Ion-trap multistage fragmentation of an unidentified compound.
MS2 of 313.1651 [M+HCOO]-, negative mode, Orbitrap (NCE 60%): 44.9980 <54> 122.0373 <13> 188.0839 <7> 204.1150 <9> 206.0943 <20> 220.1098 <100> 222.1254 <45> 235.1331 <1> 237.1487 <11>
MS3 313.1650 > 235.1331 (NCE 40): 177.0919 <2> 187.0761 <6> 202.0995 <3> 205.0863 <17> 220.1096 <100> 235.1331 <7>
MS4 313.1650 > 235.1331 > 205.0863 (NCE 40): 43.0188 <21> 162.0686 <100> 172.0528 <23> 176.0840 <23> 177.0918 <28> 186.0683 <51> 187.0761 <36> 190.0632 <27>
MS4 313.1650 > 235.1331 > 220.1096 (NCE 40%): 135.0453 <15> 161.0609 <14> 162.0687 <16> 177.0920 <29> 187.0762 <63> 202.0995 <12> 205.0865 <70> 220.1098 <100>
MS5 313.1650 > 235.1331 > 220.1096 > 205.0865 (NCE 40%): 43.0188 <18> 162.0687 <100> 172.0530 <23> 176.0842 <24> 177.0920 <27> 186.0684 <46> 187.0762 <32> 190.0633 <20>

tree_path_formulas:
C16H25O6- -(C2H6O3)-> C14H19O3- -(C2H6)-> C12H13O3-
C16H25O6- -(C2H6O3)-> C14H19O3- -(CH3)-> C13H16O3- -(CH3)-> C12H13O3-
1. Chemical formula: C15H24O4
2. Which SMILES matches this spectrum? CC1=CC(=O)C2C(C)(C)CC(O)CC2(C)C1(O)CO
3. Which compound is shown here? Ustusol b
4. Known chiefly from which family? Trichocomaceae
